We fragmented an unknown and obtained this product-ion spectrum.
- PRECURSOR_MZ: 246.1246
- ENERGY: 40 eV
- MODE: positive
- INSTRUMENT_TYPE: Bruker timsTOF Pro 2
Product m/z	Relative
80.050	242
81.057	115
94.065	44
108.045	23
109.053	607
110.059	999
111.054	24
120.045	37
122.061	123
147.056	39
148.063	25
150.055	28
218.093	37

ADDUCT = [M+H]+
FORMULA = C13H15N3O2
RDBE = 8
GROUPS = pyridine
NAME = 3-[(5-cyclobutyl-1,3,4-oxadiazol-2-yl)methoxy]-2-methylpyridine
SMILES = c1cnc(C)c(OCc2nnc(C3CCC3)o2)c1
